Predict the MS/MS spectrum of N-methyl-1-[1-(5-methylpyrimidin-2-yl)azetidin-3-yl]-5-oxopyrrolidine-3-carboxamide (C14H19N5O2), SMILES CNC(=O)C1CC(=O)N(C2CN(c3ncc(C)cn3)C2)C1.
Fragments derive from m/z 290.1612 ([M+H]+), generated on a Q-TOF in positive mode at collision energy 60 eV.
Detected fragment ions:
80.0501 (7), 81.0454 (9), 93.0453 (82), 94.0656 (8), 95.0613 (16), 108.0564 (13), 109.0640 (4), 110.0721 (5), 111.0561 (5), 121.0768 (11), 122.0721 (88), 126.0557 (6), 133.0640 (5), 134.0718 (7), 136.0876 (5), 146.0726 (6), 147.0802 (21), 148.0879 (100), 160.0882 (9), 213.1143 (5)
